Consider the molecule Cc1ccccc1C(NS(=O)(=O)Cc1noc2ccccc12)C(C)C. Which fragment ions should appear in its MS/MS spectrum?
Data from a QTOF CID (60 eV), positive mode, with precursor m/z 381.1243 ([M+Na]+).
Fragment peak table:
77.040|50 [C6H5+]
79.055|59 [C6H7+]
103.055|51 [C8H7+]
105.070|999 [C8H9+]
119.086|47
